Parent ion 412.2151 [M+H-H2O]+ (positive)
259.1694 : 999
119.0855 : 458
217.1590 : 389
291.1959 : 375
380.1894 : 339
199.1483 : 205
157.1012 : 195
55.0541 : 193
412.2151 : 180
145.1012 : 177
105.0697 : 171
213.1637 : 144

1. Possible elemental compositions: C21H35NO6S (-0.3 ppm), C14H30ClF2N9O2 (+1.1 ppm), C20H33FN3O4P (-2.1 ppm), C18H33F2NO8 (+2.2 ppm); 45 CHNOPSFCl formulas within 5 ppm
2. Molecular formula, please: C21H35NO6S
3. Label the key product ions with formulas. 380.1894 C20H30NO4S+, 291.1959 C18H27O3+, 259.1694 C17H23O2+
4. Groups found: carboxylic acid; lactone; alcohol; methoxy; primary amine; thioether
5. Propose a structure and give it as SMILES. CC1(O)C=CC(OC)C(C)=CCCC(C)C(C)OC(=O)CC1SCC(N)C(=O)O
6. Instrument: Orbitrap ID-X, MSn scans merged into one pseudo-MS2
7. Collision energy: stepped or merged NCE 15/20/40/60
